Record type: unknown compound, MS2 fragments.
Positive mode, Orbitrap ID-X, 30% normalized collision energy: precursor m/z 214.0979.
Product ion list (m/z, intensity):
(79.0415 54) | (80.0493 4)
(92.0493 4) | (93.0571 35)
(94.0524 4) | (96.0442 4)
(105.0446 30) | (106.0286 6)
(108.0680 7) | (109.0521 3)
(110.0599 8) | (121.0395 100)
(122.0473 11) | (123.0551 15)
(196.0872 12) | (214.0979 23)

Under [M+H]+, neutral M equals 214.0979 - 1.0073 = 213.0906 Da.
Note: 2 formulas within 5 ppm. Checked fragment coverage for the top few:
C12H11N3O +1.9 ppm, 96%
C9H12FN3O2 -3.4 ppm, 96%
Tied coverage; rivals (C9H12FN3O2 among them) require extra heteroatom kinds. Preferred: C12H11N3O, +1.9 ppm, RDBE 9.
What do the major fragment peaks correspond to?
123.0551 C6H7N2O+, loss of C6H5N
121.0395 C6H5N2O+, loss of C6H7N
105.0446 C6H5N2+, loss of C6H7NO
93.0571 C6H7N+, loss of C6H5N2O
79.0415 C5H5N+, loss of C7H7N2O
Best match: n1ccc(C(=O)NNc2ccccc2)cc1 [C12H11N3O]
Superclass/class: Pyridinecarboxylic acids and derivatives
